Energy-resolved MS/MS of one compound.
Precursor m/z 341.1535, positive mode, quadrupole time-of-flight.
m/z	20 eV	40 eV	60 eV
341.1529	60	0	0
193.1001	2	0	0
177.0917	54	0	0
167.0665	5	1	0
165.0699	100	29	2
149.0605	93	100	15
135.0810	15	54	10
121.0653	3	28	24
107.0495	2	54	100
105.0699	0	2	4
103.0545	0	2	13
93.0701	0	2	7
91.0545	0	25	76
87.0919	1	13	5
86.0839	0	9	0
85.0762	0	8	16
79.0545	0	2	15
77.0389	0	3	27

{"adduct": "[M+H]+", "formula": "C16H24N2O4S", "smiles": "CCOc1ccccc1CCC(=O)N1CCN(S(C)(=O)=O)CC1", "name": "3-(2-ethoxyphenyl)-1-(4-methanesulfonylpiperazin-1-yl)propan-1-one"}
